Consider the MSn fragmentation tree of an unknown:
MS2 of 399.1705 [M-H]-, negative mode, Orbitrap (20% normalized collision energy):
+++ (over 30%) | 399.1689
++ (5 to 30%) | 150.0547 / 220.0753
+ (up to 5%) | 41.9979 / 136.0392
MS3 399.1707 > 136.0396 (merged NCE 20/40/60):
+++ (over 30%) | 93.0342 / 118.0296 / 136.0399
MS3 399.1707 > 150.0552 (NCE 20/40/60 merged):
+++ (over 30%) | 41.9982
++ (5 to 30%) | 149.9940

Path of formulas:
C25H23N2O3- -(C18H17NO)-> C7H6NO2-
C25H23N2O3- -(C17H15NO)-> C8H8NO2-
formula: C25H24N2O3
smiles: COc1ccc(C(CNC(=O)c2ccccc2OC)c2c[nH]c3ccccc23)cc1
